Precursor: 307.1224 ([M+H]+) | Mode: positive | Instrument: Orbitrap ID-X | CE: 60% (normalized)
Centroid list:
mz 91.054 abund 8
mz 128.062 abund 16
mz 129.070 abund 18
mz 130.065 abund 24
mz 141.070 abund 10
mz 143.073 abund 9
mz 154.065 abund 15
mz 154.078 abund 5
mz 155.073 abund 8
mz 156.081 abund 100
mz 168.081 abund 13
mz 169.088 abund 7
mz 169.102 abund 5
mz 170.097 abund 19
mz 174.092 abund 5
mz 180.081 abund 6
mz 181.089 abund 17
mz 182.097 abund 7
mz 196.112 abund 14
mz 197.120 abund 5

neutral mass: 306.1150
precursor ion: C14H19N4O2S+
fragments: 129.070 C10H9+; 91.054 C7H7+
diagnostic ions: 91.054 = benzyl/tropylium
formula: C14H18N4O2S
rdbe: 8
groups: sulfonamide, benzene ring
smiles: NS(=O)(=O)CCc1cn(-c2cccc3c2CCCC3)nn1
